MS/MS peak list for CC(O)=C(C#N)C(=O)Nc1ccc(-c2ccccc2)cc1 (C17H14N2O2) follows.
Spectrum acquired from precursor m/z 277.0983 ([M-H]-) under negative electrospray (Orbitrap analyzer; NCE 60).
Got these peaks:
peak_mz Abund
40.0189 12
41.0029 6
65.9982 14
82.0295 100
168.0819 69
